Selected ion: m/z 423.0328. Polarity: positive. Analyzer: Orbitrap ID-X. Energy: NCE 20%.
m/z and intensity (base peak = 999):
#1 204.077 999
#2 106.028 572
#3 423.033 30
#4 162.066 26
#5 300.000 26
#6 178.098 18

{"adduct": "[M+H]+", "neutral_mass": "422.0240", "formula": "C16H15IN4O2", "smiles": "c1ncccc1C(=O)NN=C(C)CC(=O)Nc1ccc(I)cc1"}
